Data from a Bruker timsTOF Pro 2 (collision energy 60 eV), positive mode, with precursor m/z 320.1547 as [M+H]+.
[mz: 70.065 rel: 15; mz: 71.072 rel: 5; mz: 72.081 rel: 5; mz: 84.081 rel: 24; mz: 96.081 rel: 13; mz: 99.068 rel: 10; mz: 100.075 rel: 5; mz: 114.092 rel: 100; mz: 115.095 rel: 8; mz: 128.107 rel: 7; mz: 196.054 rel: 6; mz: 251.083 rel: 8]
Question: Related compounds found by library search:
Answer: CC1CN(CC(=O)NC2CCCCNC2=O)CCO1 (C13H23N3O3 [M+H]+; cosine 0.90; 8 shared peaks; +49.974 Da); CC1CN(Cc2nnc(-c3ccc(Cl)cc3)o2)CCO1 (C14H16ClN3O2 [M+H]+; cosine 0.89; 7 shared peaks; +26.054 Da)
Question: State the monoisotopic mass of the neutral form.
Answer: 319.1467
Question: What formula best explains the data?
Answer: C15H21N5OS
Question: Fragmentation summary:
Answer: 114.092 C6H12NO+, 84.081 C5H10N+, 70.065 C4H8N+
Question: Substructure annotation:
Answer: tertiary amine, thioether, benzene ring, morpholine
Question: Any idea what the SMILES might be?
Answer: c1(SCCN2CCOC(C)C2)nnnn1-c1ccc(C)cc1
